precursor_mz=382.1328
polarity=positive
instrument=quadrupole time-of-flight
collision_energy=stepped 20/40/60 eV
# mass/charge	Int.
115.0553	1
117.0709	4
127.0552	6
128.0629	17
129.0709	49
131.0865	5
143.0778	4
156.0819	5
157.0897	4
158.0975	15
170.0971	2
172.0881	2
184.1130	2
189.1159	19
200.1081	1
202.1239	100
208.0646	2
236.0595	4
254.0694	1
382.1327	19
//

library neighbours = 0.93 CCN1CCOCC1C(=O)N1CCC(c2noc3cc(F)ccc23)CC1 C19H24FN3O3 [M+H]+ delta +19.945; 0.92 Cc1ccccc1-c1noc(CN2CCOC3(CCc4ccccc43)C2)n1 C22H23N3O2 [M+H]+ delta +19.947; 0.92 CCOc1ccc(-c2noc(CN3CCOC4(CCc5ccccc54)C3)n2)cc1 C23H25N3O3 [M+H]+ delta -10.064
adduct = [M+H]+
formula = C21H20ClN3O2
smiles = Clc1ccc(-c2noc(CN3CCOC4(CCc5ccccc54)C3)n2)cc1
name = 4'-{[3-(4-chlorophenyl)-1,2,4-oxadiazol-5-yl]methyl}-2,3-dihydrospiro[indene-1,2'-morpholine]
